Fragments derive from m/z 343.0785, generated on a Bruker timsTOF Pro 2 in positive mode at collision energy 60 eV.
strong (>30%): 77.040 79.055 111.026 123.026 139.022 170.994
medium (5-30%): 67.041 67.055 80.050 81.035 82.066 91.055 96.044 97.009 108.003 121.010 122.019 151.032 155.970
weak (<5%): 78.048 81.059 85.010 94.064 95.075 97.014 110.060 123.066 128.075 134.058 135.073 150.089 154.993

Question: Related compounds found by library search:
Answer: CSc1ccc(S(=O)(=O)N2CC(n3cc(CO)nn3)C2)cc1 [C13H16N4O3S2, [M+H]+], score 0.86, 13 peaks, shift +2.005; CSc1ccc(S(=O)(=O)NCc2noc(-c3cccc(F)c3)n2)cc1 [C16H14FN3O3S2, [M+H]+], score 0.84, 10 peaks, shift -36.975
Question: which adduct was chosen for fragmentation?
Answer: [M+H]+
Question: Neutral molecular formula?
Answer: C14H18N2O4S2
Question: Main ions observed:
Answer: 170.994 C7H7OS2+, 155.970 C6H4OS2+, 123.026 C7H7S+, 111.026 C6H7S+, 108.003 C6H4S+, 97.009 C5H5S+, 79.055 C6H7+, 77.040 C6H5+
Question: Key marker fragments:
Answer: 77.040 = phenyl
Question: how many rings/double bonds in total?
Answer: 7
Question: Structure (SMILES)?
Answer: CSc1ccc(S(=O)(=O)N2CC3(CC(O)CNC3=O)C2)cc1
